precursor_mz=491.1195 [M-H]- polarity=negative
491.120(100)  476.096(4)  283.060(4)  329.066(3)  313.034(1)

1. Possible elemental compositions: C23H24O12 (0.0 ppm), C18H29N4O6PS2 (+0.3 ppm), C11H22ClF5N8O6 (-0.7 ppm); 239 CHNOPSFCl formulas within 5 ppm
2. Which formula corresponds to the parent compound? C23H24O12
3. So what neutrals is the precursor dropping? CH3 (a methyl radical) to 476.096; C6H10O5 (an anhydrohexose) to 329.066
4. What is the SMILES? COc1c(OC2OC(CO)C(O)C(O)C2O)cc2c(c1O)C(=O)c1c(cc(C)c(O)c1OC)C2=O
5. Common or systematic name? 3-(beta-D-Glucopyranosyloxy)-1,7-dihydroxy-2,8-dimethoxy-6-methyl-9,10-anthracenedione
6. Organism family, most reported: Fabaceae
7. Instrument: Orbitrap ID-X
8. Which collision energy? 20% (normalized)
